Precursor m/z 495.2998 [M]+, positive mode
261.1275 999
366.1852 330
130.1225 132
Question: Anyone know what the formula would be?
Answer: C33H39N2O2+
Question: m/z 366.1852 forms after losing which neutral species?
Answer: C7H15NO
Question: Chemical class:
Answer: Benzenoids > Benzene and substituted derivatives > Anilides
Question: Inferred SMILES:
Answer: Cc1ccc(-c2ccc3c(c2)C=C(C(=O)Nc2ccc(C[N+](C)(C)C4CCOCC4)cc2)CCC3)cc1
Question: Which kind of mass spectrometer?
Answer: Orbitrap ID-X
Question: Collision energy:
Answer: NCE 20%
